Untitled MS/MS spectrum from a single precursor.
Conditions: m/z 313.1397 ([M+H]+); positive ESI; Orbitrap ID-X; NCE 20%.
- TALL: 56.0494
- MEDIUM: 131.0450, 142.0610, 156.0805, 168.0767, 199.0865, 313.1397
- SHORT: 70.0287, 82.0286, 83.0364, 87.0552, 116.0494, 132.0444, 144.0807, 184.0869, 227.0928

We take [M+H]+, so the intact neutral weighs 313.1397 - 1.0073 = 312.1324 Da.
Q: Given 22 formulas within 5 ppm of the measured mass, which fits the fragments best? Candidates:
C10H16F4N6O +0.8 ppm, 74%
C14H20N2O6 +0.9 ppm, 69%
C11H21FN2O7 -2.7 ppm, 66%
C8H21FN8S2 +3.1 ppm, 69%
C15H16N6O2 -3.4 ppm, 92%
Checked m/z 168.0767 again - fits C7H10N3O2+ under C15H16N6O2, nothing fits under C10H16F4N6O.
Chosen: C15H16N6O2. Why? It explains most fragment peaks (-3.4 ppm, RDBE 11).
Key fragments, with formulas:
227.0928 C12H11N4O+, loss of C3H6N2O
168.0767 C7H10N3O2+, loss of C8H7N3
142.0610 C5H8N3O2+, loss of C10H9N3
87.0552 C3H7N2O+, loss of C12H10N4O
83.0364 C4H5NO+, loss of C11H12N5O
56.0494 C3H6N+, loss of C12H11N5O2
Fragment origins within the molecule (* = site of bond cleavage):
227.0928 *C(=O)N1CC(n2cc(-c3ccccc3)nn2)C1
168.0767 *C1CN(C(=O)N2CCNC2=O)C1
87.0552 *N1CCNC1=O
83.0364 *C(=O)N1CC(*)C1
Conclusion: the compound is O=C1NCCN1C(=O)N1CC(n2cc(-c3ccccc3)nn2)C1, formula C15H16N6O2.
